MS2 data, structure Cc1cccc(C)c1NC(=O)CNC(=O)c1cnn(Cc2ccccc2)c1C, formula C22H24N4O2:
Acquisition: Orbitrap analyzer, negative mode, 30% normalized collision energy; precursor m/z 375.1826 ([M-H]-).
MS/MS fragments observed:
120.0810/75.7 163.0374/100.0 171.0914/31.5 203.0814/53.0 254.0924/68.8 375.1807/54.6
